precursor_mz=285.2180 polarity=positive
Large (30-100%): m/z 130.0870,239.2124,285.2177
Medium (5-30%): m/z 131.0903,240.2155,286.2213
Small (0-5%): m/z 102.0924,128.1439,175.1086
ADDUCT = [M+H]+
NEUTRAL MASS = 284.2100
CANDIDATE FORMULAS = C15H28N2O3 (+2.6 ppm), C13H25FN6 (-6.2 ppm), C15H28F4 (-7.0 ppm), C8H25FN8O2 (+8.0 ppm)
FORMULA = C15H28N2O3
FRAGMENTS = 239.2124 C14H27N2O+, 130.0870 C6H12NO2+, 128.1439 C8H18N+
SMILES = CCCN(CC(=O)O)CC(=O)NC1CCCC(C)C1C
INSTRUMENT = Bruker timsTOF Pro 2
COLLISION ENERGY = 20 eV
CCS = 176.7
